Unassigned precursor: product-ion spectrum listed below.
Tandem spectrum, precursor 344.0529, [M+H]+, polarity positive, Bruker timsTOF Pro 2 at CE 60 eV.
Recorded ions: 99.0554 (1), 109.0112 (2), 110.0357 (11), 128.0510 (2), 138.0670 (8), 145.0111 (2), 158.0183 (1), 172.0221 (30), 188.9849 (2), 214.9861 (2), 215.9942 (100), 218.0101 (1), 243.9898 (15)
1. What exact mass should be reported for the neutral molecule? 343.0449
2. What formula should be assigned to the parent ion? C16H14N3O2S2+
3. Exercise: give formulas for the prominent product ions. 243.9898 C12H6NOS2+, 215.9942 C11H6NS2+
4. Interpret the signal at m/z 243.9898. C12H6NOS2+
5. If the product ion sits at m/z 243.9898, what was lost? C4H8N2O
6. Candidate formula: C16H13N3O2S2
7. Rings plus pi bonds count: 12
8. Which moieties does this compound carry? amide, lactam, benzene ring, piperazine, thiophene, thiazole
9. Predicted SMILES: O=C1CN(C(=O)c2ccc(-c3nc4ccccc4s3)s2)CCN1
